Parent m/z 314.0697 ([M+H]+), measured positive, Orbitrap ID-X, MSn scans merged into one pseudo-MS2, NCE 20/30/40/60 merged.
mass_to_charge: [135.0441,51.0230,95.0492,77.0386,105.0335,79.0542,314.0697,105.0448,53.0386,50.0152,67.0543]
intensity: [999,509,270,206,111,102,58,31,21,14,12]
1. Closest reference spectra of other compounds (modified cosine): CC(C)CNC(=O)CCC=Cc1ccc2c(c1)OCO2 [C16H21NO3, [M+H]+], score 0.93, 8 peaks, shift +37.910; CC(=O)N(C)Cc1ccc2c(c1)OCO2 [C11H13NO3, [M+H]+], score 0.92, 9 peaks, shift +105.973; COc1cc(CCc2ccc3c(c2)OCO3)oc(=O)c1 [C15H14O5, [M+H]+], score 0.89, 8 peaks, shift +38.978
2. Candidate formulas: C11H15ClF3N3S (-1.0 ppm), C16H12ClN3O2 (+2.0 ppm), C11H13Cl2N7 (+4.7 ppm); 32 CHNOPSFCl formulas within 5 ppm
3. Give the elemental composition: C16H12ClN3O2
4. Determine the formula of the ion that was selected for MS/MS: C16H13ClN3O2+
5. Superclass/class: Benzodiazines
6. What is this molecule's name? MBCQ
7. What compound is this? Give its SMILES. Clc1ccc2ncnc(NCc3ccc4c(c3)OCO4)c2c1
